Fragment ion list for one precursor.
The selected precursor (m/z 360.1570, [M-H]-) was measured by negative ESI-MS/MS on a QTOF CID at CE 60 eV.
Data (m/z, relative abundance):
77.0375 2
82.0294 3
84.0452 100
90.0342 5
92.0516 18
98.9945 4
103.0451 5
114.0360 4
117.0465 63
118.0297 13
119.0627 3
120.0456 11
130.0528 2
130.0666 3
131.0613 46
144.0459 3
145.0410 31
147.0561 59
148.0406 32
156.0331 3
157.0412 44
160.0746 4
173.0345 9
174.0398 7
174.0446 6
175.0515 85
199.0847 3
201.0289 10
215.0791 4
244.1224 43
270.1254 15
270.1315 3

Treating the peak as [M-H]- leaves a neutral of 360.1570 + 1.0073 = 361.1643 Da.
formula_candidates=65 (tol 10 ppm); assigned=C18H23N3O5; error=+1.4 ppm; rdbe=9
The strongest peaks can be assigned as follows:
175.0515 C9H7N2O2-, loss of C9H15NO3
157.0412 C9H5N2O-, loss of C9H17NO4
148.0406 C8H6NO2-, loss of C10H16N2O3
147.0561 C8H7N2O-, loss of C10H15NO4
145.0410 C8H5N2O-, loss of C10H17NO4
131.0613 C8H7N2-, loss of C10H15NO5
117.0465 C7H5N2-, loss of C11H17NO5
92.0516 C6H6N-, loss of C12H16N2O5
84.0452 C4H6NO-, loss of C14H16N2O4
Possible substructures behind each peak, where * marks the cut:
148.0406 *C(=O)Nc1cccc(C(*)=O)c1
147.0561 *CNC(=O)c1cccc(N*)c1
145.0410 *CNC(=O)c1cccc(N*)c1
92.0516 *Nc1cccc(*)c1
Verdict: O(C)C(=O)CNC(=O)c1cccc(NC(=O)C(CC)N2CCCC2=O)c1 (formula C18H23N3O5).
